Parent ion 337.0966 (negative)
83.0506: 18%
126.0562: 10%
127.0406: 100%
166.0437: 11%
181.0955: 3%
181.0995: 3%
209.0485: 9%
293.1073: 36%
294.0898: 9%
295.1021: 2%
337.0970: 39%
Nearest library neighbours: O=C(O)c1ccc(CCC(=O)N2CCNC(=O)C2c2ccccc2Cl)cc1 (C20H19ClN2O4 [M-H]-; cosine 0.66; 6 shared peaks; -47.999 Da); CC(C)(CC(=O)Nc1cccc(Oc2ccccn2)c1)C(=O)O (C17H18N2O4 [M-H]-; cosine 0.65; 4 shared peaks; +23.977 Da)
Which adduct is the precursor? [M-H]-
Formula: C16H19ClN2O4
Product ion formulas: 294.0898 C15H17ClNO3-; 293.1073 C15H18ClN2O2-; 209.0485 C10H10ClN2O-; 166.0437 C9H9ClN-; 127.0406 C6H7O3-; 126.0562 C6H8NO2-; 83.0506 C5H7O-
Please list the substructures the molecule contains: carboxylic acid; amide; lactam; benzene ring; piperazine; aryl chloride
Elucidated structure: CC(C)(CC(=O)N1CCNC(=O)C1c1ccccc1Cl)C(=O)O
Identified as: 4-[2-(2-chlorophenyl)-3-oxopiperazin-1-yl]-2,2-dimethyl-4-oxobutanoic acid
Which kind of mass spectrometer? Bruker timsTOF Pro 2
Energy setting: stepped 20/40/60 eV
CCS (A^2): 175.1
